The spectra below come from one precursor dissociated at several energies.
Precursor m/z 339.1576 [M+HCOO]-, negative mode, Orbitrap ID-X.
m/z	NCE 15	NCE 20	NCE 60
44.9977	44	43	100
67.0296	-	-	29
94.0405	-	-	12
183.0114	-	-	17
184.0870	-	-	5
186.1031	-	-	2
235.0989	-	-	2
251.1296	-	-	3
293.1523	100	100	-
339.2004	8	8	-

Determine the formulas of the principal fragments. 293.1523 C16H17N6-; 94.0405 C4H4N3-. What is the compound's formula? C16H18N6. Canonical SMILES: CC(C)c1ccc2ncnc(NCc3nccc(N)n3)c2c1. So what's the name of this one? N-[(4-aminopyrimidin-2-yl)methyl]-6-(propan-2-yl)quinazolin-4-amine.
